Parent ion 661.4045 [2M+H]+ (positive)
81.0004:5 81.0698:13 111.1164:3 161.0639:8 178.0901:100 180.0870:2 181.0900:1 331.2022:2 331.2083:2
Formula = C16H30N2O3S
Fragments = 178.0901 C7H16NO2S+, 161.0639 C7H13O2S+, 111.1164 C8H15+, 81.0698 C6H9+, 81.0004 CH5O2S+
Rdbe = 3
Smiles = CCC1CCCCC1NC(=O)NC1CCC(S(C)(=O)=O)CC1
Instrument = Bruker timsTOF Pro 2
Collision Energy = 60 eV
Ccs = 261.7
